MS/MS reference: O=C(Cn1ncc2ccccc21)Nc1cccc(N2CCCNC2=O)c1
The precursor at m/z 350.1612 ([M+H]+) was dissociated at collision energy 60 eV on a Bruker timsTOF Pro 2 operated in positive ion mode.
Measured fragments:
77.039 51
102.047 3
103.055 51
104.050 37
106.066 2
121.076 3
131.061 100
133.077 18
147.055 2
161.108 2
204.114 8
